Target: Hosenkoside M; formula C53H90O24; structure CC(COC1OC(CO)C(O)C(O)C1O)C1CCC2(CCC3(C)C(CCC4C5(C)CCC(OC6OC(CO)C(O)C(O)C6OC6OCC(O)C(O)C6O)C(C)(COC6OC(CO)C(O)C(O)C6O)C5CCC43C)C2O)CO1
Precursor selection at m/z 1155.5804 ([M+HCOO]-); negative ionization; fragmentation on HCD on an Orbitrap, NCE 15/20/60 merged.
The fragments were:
55.019	5	C3H3O-
59.014	18	C2H3O2-
71.014	96	C3H3O2-
73.029	39	C3H5O2-
75.009	3
83.014	26	C4H3O2-
85.029	70	C4H5O2-
87.009	10	C3H3O3-
89.024	18	C3H5O3-
95.014	15	C5H3O2-
97.030	5	C5H5O2-
99.009	14	C4H3O3-
101.024	100	C4H5O3-
111.009	11	C5H3O3-
113.024	51	C5H5O3-
119.035	4	C4H7O4-
125.024	5	C6H5O3-
129.019	7	C5H5O4-
159.030	10	C6H7O5-
161.046	6	C6H9O5-
